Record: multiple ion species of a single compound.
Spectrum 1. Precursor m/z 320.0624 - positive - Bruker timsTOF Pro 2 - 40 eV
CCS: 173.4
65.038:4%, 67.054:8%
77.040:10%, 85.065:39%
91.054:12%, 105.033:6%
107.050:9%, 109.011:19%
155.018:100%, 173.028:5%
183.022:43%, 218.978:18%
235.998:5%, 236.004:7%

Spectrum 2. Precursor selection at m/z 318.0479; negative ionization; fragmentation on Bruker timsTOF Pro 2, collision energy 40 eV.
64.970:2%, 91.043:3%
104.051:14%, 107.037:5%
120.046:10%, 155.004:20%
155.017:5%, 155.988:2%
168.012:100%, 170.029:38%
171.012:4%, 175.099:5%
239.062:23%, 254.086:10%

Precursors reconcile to 319.0551 from 320.0624 as [M+H]+; 319.0552 from 318.0479 as [M-H]-.
formula	C12H17NO5S2
fragments	from the [M+H]+ precursor, 218.978 C7H7O4S2+, 109.011 C6H5S+, 85.065 C5H9O+, 77.040 C6H5+, 67.054 C5H7+
smiles	CS(=O)(=O)c1ccc(S(=O)(=O)NCC2CCCO2)cc1
